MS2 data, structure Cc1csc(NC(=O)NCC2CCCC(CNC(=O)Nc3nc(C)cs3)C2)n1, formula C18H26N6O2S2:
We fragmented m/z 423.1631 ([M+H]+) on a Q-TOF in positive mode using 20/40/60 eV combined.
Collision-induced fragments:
109.1014 15
115.0328 32
126.1281 63
141.0120 82
143.0091 5
143.1546 100
283.1591 48
285.1571 4
CCS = 202.2
